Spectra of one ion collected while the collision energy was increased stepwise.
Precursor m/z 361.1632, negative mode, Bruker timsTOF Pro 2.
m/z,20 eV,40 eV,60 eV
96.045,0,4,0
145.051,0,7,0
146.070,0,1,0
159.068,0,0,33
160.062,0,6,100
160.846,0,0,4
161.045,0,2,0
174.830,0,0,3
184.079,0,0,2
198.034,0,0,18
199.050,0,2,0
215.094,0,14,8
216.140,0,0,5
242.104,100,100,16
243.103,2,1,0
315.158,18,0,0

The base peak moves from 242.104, C12H12N5O-, at the lowest energy to 160.062, C7H6N5-, at the highest.
1. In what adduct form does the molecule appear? [M+HCOO]-
2. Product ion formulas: 315.158 C15H19N6O2-, 242.104 C12H12N5O-, 215.094 C11H11N4O-, 160.062 C7H6N5-, 159.068 C8H7N4-
3. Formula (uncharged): C15H20N6O2
4. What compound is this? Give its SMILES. CNC(=O)CC1(O)CCCN(c2cncc(-n3cccn3)n2)C1
